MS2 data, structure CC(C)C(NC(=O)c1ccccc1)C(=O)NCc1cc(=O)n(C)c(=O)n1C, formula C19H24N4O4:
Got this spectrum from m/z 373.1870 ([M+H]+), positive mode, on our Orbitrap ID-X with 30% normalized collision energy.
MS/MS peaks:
(105.033 : 65)  (170.093 : 7)  (176.107 : 100)  (204.102 : 6)
